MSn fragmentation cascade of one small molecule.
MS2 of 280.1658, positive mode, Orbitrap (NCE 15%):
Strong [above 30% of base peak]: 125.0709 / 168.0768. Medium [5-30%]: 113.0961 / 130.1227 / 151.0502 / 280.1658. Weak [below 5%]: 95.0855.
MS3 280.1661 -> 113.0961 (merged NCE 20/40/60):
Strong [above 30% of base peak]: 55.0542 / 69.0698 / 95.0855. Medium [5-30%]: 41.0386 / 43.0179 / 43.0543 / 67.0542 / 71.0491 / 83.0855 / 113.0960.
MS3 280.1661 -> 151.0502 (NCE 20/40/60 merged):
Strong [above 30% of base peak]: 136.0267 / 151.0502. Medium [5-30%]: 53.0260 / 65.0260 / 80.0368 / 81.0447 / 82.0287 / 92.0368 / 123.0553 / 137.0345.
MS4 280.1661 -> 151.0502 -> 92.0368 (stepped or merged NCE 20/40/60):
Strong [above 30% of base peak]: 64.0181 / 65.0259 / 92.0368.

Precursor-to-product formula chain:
C14H22N3O3+ -(C7H9N3O2)-> C7H13O+
C14H22N3O3+ -(C7H15NO)-> C7H7N2O2+ -(C2H3O2)-> C5H4N2+
1. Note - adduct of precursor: [M+H]+
2. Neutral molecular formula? C14H21N3O3
3. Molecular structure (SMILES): CCC1(NC(=O)Nc2cccnc2OC)CCOCC1
